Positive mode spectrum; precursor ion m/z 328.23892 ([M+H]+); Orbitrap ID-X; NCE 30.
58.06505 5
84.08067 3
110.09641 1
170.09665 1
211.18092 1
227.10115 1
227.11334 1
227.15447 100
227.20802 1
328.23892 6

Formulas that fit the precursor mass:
C20H29N3O (+1.8 ppm), C18H34NO2P (-3.3 ppm), C10H30FN9S (-3.8 ppm); 7 CHNOPSFCl formulas within 5 ppm
Predicted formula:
C20H29N3O
What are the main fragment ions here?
227.15447 C15H19N2+; 58.06505 C3H8N+
SMILES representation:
C(C)(C(=O)NC(C)CC)N1CCC(c2c[nH]c3ccccc23)CC1
